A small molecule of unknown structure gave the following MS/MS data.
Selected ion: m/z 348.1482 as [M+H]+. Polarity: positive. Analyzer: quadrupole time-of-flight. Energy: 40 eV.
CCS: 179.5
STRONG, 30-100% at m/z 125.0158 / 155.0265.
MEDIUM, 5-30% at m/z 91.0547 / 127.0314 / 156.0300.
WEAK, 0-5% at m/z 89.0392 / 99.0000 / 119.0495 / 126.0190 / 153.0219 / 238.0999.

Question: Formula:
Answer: C18H22ClN3O2
Question: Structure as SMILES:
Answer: COc1cccc(Cl)c1CNC1(c2noc(C3CC3)n2)CCCC1
Question: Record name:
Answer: N-[(2-chloro-6-methoxyphenyl)methyl]-1-(5-cyclopropyl-1,2,4-oxadiazol-3-yl)cyclopentan-1-amine
